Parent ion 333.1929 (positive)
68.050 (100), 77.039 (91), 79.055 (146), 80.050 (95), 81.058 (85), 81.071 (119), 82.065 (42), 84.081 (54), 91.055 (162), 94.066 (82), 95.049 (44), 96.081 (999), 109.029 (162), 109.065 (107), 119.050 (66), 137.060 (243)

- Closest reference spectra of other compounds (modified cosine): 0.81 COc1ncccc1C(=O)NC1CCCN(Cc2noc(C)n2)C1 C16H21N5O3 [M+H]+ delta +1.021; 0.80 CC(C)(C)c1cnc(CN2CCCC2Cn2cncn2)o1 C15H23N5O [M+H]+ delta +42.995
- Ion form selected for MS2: [M+H]+
- Formulas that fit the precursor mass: C12H27F3N4OS (-0.4 ppm), C17H24N4O3 (+2.4 ppm), C15H26F2N4S (+3.0 ppm), C15H23F3N4O (+9.7 ppm); 25 CHNOPSFCl formulas within 10 ppm
- Candidate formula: C17H24N4O3
- Peak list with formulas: 137.060 C8H9O2+; 96.081 C6H10N+; 91.055 C7H7+
- 2D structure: Cc1nc(CN2CCCC(NC(=O)c3occc3C(C)C)C2)no1
- Which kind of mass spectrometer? Bruker timsTOF Pro 2
- Energy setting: 60 eV
- CCS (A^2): 182.0
